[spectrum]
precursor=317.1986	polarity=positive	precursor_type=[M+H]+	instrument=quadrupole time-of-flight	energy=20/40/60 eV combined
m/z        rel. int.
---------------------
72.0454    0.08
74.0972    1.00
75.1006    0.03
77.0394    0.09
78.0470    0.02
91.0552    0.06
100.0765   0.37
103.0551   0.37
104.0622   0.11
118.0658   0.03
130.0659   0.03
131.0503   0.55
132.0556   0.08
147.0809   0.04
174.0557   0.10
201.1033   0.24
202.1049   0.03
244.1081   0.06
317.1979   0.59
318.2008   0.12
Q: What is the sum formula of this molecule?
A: C17H24N4O2
Q: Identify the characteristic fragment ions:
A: 91.0552 = benzyl/tropylium, 77.0394 = phenyl
Q: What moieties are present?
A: urea, benzene ring
Q: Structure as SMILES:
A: CCc1noc(-c2ccc(CCNC(=O)N(CC)CC)cc2)n1
